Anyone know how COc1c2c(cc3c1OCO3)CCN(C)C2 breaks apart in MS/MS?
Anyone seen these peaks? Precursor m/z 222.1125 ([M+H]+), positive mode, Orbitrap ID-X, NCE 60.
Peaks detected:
m/z & 相対強度 \\
42.0336 & 3 \\
44.0493 & 100 \\
79.0538 & 3 \\
91.0538 & 13 \\
93.0695 & 8 \\
95.0487 & 6 \\
105.0695 & 4 \\
121.0644 & 6 \\
133.0644 & 3 \\
135.0801 & 5 \\
164.0464 & 2 \\
179.0700 & 8 \\
